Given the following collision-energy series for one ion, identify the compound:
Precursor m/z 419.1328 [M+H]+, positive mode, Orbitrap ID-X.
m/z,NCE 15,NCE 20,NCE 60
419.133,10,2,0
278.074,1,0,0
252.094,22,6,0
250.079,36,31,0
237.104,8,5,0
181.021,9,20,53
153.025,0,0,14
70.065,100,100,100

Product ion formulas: 252.094 C12H12F2N3O+; 250.079 C12H10F2N3O+; 181.021 C8H3F2N2O+; 153.025 C7H3F2N2+; 70.065 C4H8N+. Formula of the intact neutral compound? C20H17F3N4O3. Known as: 2-[3-(2,4-difluorophenyl)-1,2,4-oxadiazol-5-yl]-N-(3-fluoro-4-methoxyphenyl)pyrrolidine-1-carboxamide. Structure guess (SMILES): COc1ccc(NC(=O)N2CCCC2c2nc(-c3ccc(F)cc3F)no2)cc1F.
